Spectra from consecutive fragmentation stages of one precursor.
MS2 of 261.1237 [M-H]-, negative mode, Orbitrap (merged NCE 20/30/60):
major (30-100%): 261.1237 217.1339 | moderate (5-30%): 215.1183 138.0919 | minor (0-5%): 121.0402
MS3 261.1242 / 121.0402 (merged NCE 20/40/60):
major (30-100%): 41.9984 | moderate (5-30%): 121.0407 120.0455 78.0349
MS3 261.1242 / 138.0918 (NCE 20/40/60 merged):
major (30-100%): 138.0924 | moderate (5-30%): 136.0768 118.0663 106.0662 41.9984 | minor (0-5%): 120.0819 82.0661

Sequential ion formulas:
C14H17N2O3-, minus C8H12O2 gives C6H5N2O-
C14H17N2O3-, minus C6H5NO2 gives C8H12NO-
1. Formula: C14H18N2O3
2. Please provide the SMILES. O=C(O)CCC1CCCN(C(=O)c2cccnc2)C1
